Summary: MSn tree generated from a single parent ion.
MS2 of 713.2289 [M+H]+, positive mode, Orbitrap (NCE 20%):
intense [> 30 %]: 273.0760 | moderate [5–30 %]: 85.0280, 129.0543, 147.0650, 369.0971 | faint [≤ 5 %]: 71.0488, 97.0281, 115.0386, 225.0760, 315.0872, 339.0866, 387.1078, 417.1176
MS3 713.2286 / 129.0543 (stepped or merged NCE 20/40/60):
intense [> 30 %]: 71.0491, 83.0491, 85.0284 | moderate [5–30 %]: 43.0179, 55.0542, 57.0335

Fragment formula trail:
C32H41O18+, minus C26H32O15 gives C6H9O3+
State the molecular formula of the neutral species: C32H40O18. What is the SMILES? CC1OC(OC2C(Oc3cc(O)c4c(c3)OC(c3ccc(O)cc3)CC4=O)OC(COC3OCC(O)C(O)C3O)C(O)C2O)C(O)C(O)C1O. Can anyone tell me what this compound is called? Theaflavanoside II. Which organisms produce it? Camellia sinensis.
